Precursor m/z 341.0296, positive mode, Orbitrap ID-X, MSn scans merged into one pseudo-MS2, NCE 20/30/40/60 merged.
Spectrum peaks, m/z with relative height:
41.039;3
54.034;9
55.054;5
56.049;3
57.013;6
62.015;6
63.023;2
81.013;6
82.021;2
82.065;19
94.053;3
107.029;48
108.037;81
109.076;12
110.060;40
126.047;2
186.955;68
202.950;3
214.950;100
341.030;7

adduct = [M+H]+
neutral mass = 340.0223
precursor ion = C14H15BrFN2O2+
formula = C14H14BrFN2O2
name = 3-bromo-N-[(2-ethyl-1,3-oxazol-4-yl)methyl]-5-fluoro-2-methylbenzamide
smiles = CCc1nc(CNC(=O)c2cc(F)cc(Br)c2C)co1
